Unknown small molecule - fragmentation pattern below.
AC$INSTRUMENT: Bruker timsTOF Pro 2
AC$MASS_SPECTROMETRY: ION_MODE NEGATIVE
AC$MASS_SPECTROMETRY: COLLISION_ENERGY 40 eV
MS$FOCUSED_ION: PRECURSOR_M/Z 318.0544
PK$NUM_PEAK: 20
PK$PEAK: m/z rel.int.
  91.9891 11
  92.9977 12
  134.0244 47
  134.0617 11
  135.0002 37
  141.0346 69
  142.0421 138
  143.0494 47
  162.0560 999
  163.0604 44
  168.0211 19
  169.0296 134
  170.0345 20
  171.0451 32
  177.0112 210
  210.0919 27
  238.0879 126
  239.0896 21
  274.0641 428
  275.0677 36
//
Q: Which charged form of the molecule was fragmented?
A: [M-H]-
Q: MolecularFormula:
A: C16H14ClNO4
Q: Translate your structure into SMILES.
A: C1CCC(C(=O)O)N1C(=O)c1ccc(-c2ccccc2Cl)o1
